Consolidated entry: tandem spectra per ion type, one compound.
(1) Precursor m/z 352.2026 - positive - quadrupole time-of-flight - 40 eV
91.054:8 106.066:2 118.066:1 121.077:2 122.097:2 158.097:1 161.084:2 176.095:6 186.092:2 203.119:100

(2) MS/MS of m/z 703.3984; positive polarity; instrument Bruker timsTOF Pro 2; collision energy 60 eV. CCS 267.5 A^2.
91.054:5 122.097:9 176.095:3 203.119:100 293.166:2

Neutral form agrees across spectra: 351.1953 from 352.2026 as [M+H]+; 351.1956 from 703.3984 as [2M+H]+.
Question: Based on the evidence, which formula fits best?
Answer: C21H25N3O2
Question: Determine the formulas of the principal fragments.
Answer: from the [2M+H]+ precursor, 203.119 C12H15N2O+; 122.097 C8H12N+; 91.054 C7H7+
Question: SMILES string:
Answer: CC(Nc1ccc(N2CCCC2=O)cc1)C(=O)N(C)Cc1ccccc1
Question: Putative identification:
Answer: N-benzyl-N-methyl-2-{[4-(2-oxopyrrolidin-1-yl)phenyl]amino}propanamide
